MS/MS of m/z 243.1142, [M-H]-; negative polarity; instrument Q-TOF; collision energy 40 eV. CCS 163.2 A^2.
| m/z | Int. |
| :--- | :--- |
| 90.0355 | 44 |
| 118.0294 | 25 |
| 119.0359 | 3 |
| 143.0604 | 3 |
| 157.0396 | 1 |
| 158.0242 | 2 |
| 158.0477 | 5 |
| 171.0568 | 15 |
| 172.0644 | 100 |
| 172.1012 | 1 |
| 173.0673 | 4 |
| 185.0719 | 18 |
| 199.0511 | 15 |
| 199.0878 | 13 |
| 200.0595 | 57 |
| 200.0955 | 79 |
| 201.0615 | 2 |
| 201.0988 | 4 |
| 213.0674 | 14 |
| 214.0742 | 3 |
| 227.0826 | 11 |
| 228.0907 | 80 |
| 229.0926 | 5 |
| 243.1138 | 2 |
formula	C14H16N2O2
groups	methoxy, benzene ring, pyrimidine
smiles	CCCc1cc(=O)[nH]c(-c2cccc(OC)c2)n1
